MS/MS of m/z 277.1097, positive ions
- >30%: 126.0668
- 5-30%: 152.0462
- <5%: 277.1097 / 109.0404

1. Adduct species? [M+H]+
2. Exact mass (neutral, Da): 276.1023
3. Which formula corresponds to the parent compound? C13H13FN4O2
4. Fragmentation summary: 152.0462 C6H6N3O2+
5. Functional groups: methoxy, urea, benzene ring, pyrimidine, aryl fluoride
6. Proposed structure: Fc1cccc(CNC(=O)Nc2ccnc(OC)n2)c1
7. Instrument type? Bruker timsTOF Pro 2
8. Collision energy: 20 eV
9. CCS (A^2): 165.8
